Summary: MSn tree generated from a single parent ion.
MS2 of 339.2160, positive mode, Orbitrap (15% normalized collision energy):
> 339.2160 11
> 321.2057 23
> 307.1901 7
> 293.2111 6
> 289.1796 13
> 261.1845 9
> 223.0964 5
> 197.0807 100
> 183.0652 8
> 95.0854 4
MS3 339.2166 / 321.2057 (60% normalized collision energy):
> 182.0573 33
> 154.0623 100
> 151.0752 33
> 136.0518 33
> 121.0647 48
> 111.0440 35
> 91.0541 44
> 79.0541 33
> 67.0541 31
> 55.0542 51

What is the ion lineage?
C19H31O5+, minus H2O gives C19H29O4+
{"adduct": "[M+H]+", "formula": "C19H30O5", "smiles": "COC1=C(OC)C(=O)C(CCCCCCCCCCO)=C(C)C1=O", "name": "idebenone"}
